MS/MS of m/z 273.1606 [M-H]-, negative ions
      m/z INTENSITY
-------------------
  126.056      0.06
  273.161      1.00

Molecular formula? C16H22N2O2. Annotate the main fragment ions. 126.056 C6H8NO2-. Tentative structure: CCc1cc(NC(=O)C2(C)CCC(=O)NC2)ccc1C. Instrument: Orbitrap ID-X. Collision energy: 20% (normalized).
